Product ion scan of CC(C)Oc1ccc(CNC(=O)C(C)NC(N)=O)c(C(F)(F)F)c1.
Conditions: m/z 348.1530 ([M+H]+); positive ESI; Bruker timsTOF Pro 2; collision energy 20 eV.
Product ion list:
Intense at m/z 175.037; 217.084.
Moderate at m/z 305.148.
Faint at m/z 87.055; 101.071; 115.051; 234.111.
CCS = 184.2
